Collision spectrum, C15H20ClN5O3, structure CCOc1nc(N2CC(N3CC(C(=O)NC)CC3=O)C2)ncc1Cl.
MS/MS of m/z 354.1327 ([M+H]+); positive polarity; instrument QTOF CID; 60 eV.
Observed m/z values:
#mass;height
73.980;15
100.991;14
115.990;23
120.056;18
128.986;93
142.006;56
158.012;54
184.028;100
